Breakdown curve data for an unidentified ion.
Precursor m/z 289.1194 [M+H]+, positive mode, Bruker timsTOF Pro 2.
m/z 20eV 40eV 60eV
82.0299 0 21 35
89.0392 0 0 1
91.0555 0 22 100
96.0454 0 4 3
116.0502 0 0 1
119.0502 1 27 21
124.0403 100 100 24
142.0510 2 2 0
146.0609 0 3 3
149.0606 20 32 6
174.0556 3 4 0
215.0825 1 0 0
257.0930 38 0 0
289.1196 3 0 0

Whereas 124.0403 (C6H6NO2+) is the most intense fragment under gentle conditions, 91.0555 (C7H7+) prevails under harsh ones.
1. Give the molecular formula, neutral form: C15H16N2O4
2. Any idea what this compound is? methyl 2-{[(2,5-dimethyl-1,3-oxazol-4-yl)formamido]methyl}benzoate
3. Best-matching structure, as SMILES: c1(C(=O)NCc2ccccc2C(=O)OC)nc(C)oc1C
